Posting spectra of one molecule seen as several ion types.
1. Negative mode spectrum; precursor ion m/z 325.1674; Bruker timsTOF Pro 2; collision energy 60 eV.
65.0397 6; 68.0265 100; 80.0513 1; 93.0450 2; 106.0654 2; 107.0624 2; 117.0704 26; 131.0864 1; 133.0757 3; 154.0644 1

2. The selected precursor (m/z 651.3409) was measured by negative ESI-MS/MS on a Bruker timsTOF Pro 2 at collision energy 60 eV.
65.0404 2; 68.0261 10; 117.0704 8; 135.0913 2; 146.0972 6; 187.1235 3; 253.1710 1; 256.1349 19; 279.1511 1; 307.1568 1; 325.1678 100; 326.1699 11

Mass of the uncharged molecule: 326.1747 from 325.1674 as [M-H]-; 326.1741 from 651.3409 as [2M-H]-.
Question: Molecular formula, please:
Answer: C18H22N4O2
Question: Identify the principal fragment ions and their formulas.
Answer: from the [2M-H]- precursor, 325.1678 C18H21N4O2-, 256.1349 C16H18NO2-, 146.0972 C10H12N-, 117.0704 C9H9-, 68.0261 C2H2N3-
Question: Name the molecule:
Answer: (3R,4S)-3-{[(4-cyclopropylphenyl)methyl]amino}-4-(1H-1,2,3-triazol-1-yl)cyclopentane-1-carboxylic acid
Question: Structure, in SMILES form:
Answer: C(=O)(O)C1CC(NCc2ccc(C3CC3)cc2)C(n2ccnn2)C1
